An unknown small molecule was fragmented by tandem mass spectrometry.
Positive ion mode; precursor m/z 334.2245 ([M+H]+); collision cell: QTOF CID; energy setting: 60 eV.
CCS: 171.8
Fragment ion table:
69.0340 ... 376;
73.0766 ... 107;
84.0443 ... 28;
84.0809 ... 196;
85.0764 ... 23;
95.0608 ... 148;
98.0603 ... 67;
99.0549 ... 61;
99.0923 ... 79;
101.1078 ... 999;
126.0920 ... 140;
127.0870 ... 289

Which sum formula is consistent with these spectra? C17H27N5O2
Propose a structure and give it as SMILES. Cn1cc(CCCNC(=O)N2CCCN(C(=O)C3CC3)CC2)cn1
